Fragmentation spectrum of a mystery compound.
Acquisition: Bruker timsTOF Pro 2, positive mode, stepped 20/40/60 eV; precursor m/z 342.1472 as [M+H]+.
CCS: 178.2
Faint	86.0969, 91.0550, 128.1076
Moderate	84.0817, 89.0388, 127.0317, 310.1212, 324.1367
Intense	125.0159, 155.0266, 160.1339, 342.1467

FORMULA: C17H24ClNO4
SMILES: COCC1CN(C(=O)Cc2cc(Cl)ccc2OC)CC(C)(C)O1
